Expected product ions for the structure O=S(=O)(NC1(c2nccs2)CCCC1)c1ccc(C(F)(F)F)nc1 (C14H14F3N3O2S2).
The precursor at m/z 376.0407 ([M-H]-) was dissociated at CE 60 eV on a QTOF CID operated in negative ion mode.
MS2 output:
INTENSE, >30% at m/z 83.991	146.022.
MODERATE, 5-30% at m/z 152.031	154.047	167.063	172.038.
FAINT, <5% at m/z 132.025	134.042	160.036	166.046	185.032.
